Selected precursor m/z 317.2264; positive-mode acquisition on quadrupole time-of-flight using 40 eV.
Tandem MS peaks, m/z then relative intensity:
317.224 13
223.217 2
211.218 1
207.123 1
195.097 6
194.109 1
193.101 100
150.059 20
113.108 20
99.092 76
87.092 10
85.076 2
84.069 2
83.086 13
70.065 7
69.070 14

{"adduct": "[M+H]+", "formula": "C16H32N2O2S", "smiles": "CC(C)C1CCC(N2CCN(CCS(C)(=O)=O)CC2)CC1"}
